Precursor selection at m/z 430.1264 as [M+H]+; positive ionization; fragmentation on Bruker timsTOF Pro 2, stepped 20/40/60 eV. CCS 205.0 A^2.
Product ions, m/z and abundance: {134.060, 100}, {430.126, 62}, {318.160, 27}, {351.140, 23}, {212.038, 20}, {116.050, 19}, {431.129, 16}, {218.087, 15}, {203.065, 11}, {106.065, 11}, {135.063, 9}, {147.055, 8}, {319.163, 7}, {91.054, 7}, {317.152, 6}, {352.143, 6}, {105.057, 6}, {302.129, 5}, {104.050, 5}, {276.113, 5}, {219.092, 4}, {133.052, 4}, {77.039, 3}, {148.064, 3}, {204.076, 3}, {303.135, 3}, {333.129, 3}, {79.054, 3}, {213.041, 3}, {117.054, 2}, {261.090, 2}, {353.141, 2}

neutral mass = 429.1181
formula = C21H23N3O3S2
groups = amide, aniline nitrogen, sulfonamide, benzene ring, thiazole
smiles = CC(C)c1ccc(-c2csc(NC(=O)c3ccccc3N(C)S(C)(=O)=O)n2)cc1
name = 2-(N-methylmethanesulfonamido)-N-{4-[4-(propan-2-yl)phenyl]-1,3-thiazol-2-yl}benzamide
